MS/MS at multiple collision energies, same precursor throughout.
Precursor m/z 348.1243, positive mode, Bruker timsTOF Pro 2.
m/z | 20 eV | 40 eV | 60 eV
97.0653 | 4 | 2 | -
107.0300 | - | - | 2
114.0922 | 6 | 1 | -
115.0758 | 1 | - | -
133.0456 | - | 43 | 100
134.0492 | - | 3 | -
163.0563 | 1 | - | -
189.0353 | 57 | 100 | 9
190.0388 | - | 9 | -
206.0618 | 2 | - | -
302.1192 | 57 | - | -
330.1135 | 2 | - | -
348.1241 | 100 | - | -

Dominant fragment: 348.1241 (C18H19FNO5+) at low energy, 133.0456 (C9H6F+) at high energy.
What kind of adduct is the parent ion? [M+H]+. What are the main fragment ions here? 302.1192 C17H17FNO3+, 189.0353 C11H6FO2+, 133.0456 C9H6F+. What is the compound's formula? C18H18FNO5. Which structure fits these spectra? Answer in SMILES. O=C(NC(C(=O)O)C1CCCOC1)c1ccc(-c2ccc(F)cc2)o1.
